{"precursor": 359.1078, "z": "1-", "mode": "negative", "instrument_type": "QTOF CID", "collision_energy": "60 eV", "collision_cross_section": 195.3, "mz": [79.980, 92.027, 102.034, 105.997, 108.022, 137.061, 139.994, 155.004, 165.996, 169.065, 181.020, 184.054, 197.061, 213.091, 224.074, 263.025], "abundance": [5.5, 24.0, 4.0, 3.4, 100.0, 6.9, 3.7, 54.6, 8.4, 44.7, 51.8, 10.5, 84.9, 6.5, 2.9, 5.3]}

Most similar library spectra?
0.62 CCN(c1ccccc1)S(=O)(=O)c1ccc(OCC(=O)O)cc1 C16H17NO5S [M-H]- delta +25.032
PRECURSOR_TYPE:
[M-H]-
Formula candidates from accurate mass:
C18H20N2O4S (+1.9 ppm), C21H17ClN4 (+2.5 ppm), C16H25O5PS (-2.7 ppm), C10H25ClN6O2S2 (-5.0 ppm); 108 CHNOPSFCl formulas within 10 ppm
Q: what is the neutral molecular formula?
C18H20N2O4S
Which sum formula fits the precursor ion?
C18H19N2O4S-
Peak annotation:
197.061 C13H9O2-; 181.020 C8H7NO2S-; 155.004 C6H5NO2S-; 108.022 C6H4O2-; 92.027 C6H4O-
What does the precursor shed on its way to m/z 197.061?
C5H10N2O2S
Compound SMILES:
CCOc1ccc(Oc2ccc(S(=O)(=O)NC(C)CC#N)cc2)cc1
